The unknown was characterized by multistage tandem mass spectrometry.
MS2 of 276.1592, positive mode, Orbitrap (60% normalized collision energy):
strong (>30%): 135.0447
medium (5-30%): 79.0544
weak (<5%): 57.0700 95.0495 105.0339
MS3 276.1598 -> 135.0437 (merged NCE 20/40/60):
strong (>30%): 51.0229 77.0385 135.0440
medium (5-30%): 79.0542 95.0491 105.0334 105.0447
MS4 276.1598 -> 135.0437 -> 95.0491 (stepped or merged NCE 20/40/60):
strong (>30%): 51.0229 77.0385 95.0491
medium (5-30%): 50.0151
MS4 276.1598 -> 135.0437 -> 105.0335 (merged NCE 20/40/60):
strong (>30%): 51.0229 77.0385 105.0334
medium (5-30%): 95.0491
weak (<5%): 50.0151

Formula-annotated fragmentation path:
C16H22NO3+ -(C8H15NO)-> C8H7O2+ -(C2O)-> C6H7O+
C16H22NO3+ -(C8H15NO)-> C8H7O2+ -(CH2O)-> C7H5O+
{"adduct": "[M+H]+", "formula": "C16H21NO3", "smiles": "CC(C)CNC(=O)C=CCCc1ccc2c(c1)OCO2", "name": "4,5-Dihydropiperlonguminine", "main_genus": "Piper"}
